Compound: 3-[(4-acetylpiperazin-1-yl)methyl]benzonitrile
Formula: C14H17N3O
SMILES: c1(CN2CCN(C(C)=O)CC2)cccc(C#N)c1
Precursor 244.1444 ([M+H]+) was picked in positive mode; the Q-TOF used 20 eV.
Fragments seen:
85.077 5 C4H9N2+
112.076 14 C6H10NO+
116.050 26 C8H6N+
127.087 3 C6H11N2O+
159.092 4 C10H11N2+
200.119 2 C12H14N3+
201.103 40 C12H13N2O+
202.135 100 C12H16N3+
244.145 32 C14H18N3O+
